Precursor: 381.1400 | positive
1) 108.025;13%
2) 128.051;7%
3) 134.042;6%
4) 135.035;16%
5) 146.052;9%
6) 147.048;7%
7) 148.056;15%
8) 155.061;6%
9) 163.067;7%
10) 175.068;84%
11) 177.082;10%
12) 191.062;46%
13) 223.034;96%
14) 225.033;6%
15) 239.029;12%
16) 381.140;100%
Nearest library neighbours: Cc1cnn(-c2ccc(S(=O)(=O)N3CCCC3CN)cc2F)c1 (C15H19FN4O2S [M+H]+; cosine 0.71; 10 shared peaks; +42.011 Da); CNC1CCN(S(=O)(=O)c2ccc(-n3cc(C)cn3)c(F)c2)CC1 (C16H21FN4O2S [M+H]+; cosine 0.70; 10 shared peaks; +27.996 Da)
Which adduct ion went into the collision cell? [M+H]+
What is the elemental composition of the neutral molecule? C17H21FN4O3S
Peak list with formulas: 239.029 C10H8FN2O2S+; 223.034 C10H8FN2OS+; 175.068 C10H8FN2+
Rings/DBs: 9
Give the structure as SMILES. Cc1cnn(-c2ccc(S(=O)(=O)NC3CCN(C(C)C)C3=O)cc2F)c1
Which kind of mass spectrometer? Bruker timsTOF Pro 2
Energy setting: 20/40/60 eV combined
Collision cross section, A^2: 192.7
